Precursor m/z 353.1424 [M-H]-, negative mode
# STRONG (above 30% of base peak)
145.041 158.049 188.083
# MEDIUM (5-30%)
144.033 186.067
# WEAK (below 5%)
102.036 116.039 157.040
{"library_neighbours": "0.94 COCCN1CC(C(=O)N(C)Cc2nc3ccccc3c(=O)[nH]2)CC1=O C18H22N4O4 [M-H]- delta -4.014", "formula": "C19H19FN4O2", "fragments": "188.083 C10H10N3O-; 186.067 C10H8N3O-; 157.040 C9H5N2O-; 145.041 C8H5N2O-; 144.033 C8H4N2O-", "smiles": "CN(Cc1nc2ccccc2c(=O)[nH]1)C(=O)NCCc1ccc(F)cc1", "instrument": "Bruker timsTOF Pro 2", "collision_energy": "60 eV", "ccs": "183.5"}
